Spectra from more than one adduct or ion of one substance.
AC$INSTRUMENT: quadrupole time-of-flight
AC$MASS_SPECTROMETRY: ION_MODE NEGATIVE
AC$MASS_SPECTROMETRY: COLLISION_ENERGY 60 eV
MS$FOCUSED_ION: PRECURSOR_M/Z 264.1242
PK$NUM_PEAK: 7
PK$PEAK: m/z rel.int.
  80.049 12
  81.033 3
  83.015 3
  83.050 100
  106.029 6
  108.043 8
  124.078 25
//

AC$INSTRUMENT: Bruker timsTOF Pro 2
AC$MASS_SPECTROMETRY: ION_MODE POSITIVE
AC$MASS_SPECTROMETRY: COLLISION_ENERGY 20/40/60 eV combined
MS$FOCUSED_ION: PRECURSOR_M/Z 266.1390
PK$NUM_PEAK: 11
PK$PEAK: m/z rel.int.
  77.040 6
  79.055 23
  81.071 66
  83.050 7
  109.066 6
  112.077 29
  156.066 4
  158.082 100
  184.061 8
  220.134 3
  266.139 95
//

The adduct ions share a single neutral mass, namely 265.1315 from 264.1242 as [M-H]-; 265.1317 from 266.1390 as [M+H]+.
- Based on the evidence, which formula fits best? C14H19NO4
- Label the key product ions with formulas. from the [M-H]- precursor, 124.078 C7H10NO-; 106.029 C6H4NO-; 83.050 C5H7O-; 81.033 C5H5O-; 80.049 C5H6N-
- SMILES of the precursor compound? C1C(C(=O)N2CC3CCOC3(C(=O)O)C2)CC2CC12
